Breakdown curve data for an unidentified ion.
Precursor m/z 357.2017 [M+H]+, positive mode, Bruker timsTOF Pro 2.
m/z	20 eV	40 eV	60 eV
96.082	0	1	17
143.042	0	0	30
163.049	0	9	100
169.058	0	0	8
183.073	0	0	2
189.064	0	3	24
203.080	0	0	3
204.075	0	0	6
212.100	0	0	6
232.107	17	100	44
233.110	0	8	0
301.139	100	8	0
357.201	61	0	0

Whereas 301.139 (C12H16F3N6+) is the most intense fragment under gentle conditions, 163.049 (C6H6F3N2+) prevails under harsh ones.
1. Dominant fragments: 301.139 C12H16F3N6+; 232.107 C10H13F3N3+; 189.064 C8H8F3N2+; 163.049 C6H6F3N2+; 143.042 C6H5F2N2+; 96.082 C6H10N+
2. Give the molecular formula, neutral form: C16H23F3N6
3. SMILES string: CC(C)(C)n1ncnc1CN1CCCC(c2ncc(C(F)(F)F)[nH]2)C1
